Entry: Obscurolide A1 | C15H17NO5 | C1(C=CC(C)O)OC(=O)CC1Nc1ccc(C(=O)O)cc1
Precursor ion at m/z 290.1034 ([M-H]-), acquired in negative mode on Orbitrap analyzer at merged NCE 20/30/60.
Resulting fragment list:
92.0503: 100; 135.0322: 33; 246.1122: 32
290.1024: 67
